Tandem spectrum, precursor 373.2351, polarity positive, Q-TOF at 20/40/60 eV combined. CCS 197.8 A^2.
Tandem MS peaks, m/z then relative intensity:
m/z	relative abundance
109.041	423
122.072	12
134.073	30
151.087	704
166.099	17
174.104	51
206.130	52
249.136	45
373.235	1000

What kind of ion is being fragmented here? [M+H]+. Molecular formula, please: C19H28N6O2. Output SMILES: CCCn1ncc(C(=O)NCC2CC(OC)CN2c2cc(C)ncn2)c1C.
